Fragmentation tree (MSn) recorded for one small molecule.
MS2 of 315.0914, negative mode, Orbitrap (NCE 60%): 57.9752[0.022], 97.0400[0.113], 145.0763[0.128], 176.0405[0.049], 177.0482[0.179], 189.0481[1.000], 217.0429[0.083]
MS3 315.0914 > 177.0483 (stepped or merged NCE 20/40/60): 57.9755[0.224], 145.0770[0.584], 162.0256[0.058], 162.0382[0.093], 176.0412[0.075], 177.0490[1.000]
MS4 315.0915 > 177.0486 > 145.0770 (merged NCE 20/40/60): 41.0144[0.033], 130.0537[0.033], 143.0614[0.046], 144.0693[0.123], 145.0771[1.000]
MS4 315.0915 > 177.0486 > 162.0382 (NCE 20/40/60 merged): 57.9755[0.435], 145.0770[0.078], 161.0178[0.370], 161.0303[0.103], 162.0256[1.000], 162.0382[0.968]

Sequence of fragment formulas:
C15H15N4O2S- -(C6H6N2O2)-> C9H9N2S- -(S)-> C9H9N2-
C15H15N4O2S- -(C6H6N2O2)-> C9H9N2S- -(HN)-> C9H8NS-
Question: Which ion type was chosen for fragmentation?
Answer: [M-H]-
Question: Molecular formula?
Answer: C15H16N4O2S
Question: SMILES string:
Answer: Cc1cc(NC(=O)CSc2nc3cc(C)c(C)cc3[nH]2)no1
